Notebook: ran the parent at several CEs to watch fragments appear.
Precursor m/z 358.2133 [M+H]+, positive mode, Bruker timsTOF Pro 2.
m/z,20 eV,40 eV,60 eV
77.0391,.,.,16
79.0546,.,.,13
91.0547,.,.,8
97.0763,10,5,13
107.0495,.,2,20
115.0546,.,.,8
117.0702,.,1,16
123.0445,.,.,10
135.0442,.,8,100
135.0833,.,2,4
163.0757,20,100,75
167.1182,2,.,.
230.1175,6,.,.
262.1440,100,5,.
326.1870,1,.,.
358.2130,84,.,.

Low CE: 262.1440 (C15H20NO3+) most intense. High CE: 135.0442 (C8H7O2+) most intense.
Formula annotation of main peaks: 262.1440 C15H20NO3+; 163.0757 C10H11O2+; 135.0442 C8H7O2+; 123.0445 C7H7O2+; 117.0702 C9H9+; 107.0495 C7H7O+; 97.0763 C5H9N2+; 79.0546 C6H7+
Identify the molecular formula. C20H27N3O3
Which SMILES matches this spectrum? COC1CC(c2nc(C)c(C)[nH]2)N(Cc2cccc3c2OCCCO3)C1
